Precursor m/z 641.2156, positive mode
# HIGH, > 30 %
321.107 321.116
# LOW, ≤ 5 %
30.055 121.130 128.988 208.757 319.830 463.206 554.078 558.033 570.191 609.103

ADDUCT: [2M+H]+
FORMULA: C15H17ClN4O2
INSTRUMENT: Bruker timsTOF Pro 2
COLLISION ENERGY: 20 eV
CCS: 230.6
